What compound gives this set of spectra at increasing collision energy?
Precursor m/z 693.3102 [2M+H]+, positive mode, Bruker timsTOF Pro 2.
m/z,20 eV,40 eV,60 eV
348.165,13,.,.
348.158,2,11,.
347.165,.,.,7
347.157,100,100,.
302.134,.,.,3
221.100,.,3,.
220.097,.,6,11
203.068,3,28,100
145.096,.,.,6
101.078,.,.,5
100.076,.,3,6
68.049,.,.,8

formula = C16H21F3N2O3
smiles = C(NC(=O)C1CC(OC)CN1)c1ccc(C)cc1OCC(F)(F)F
